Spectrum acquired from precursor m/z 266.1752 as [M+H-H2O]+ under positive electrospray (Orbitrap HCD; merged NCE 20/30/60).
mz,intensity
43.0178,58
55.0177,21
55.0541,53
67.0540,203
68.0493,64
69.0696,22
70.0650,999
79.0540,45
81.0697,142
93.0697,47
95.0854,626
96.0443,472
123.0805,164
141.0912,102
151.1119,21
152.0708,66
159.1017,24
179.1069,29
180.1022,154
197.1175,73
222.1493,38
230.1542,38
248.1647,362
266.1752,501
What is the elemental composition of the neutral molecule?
C15H25NO4
2D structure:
CC(C(=O)CCCCC(O)C(C)O)C(=O)N1C=CCC1
